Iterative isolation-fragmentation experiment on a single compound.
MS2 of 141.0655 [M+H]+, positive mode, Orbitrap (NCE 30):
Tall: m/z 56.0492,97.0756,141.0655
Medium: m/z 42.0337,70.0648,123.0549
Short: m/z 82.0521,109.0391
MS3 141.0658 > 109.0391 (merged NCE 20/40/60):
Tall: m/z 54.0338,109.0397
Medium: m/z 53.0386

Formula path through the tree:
C6H9N2O2+ -(CH4O)-> C5H5N2O+
formula	C6H8N2O2
smiles	OC(=O)c1c(C)cnn1C
name	1,4-dimethyl-1H-pyrazole-5-carboxylic acid
